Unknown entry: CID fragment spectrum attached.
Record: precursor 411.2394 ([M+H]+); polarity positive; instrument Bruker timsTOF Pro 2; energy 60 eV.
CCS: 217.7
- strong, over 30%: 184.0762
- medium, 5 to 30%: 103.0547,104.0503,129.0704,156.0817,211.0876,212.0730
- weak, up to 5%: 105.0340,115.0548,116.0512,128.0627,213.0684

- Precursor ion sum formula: C23H31N4O3+
- Formula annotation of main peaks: 212.0730 C13H10NO2+; 211.0876 C13H11N2O+; 184.0762 C12H10NO+; 156.0817 C11H10N+; 116.0512 C8H6N+
- Name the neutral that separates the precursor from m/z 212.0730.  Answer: C10H21N3O
- Which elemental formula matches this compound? C23H30N4O3
- Contained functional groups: amide, tertiary amine, benzene ring, piperazine
- Structure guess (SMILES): C1(c2oc(-c3ccccc3)nc2C(=O)N2CCN(CC(=O)NC(C)CC)CC2)CC1
